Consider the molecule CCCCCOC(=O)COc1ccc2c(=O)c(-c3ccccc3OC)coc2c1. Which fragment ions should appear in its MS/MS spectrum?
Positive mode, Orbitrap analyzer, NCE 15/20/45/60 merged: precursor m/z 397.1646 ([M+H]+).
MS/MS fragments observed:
397.1643:100[C23H25O6+] 240.0775:29[C15H12O3+] 118.0409:25[C8H6O+] 295.0598:25[C17H11O5+] 269.0803:21[C16H13O4+] 296.1218:21 212.0311:19 327.0861:14[C18H15O6+] 268.0725:11[C16H12O4+] 237.0542:9[C15H9O3+] 311.0544:8[C17H11O6+] 254.1105:7 312.0625:7[C17H12O6+] 165.0541:6 295.1189:6
